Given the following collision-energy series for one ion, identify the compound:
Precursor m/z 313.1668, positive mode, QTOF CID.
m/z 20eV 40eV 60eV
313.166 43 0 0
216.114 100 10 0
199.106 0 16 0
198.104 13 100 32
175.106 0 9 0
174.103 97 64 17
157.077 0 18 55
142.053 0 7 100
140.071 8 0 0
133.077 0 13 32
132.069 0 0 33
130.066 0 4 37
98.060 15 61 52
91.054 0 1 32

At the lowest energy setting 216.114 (C12H14N3O+) is the base peak; at the highest, 142.053 (C9H6N2+) is.
Adduct	[M+H]+
Fragments	216.114 C12H14N3O+, 198.104 C12H12N3+, 174.103 C10H12N3+, 157.077 C10H9N2+, 142.053 C9H6N2+, 98.060 C5H8NO+, 91.054 C7H7+
Formula	C17H20N4O2
Smiles	Cc1ccc(-n2ccc(NC(=O)CC3CCCC(=O)N3)n2)cc1
Name	N-[1-(4-methylphenyl)-1H-pyrazol-3-yl]-2-(6-oxopiperidin-2-yl)acetamide
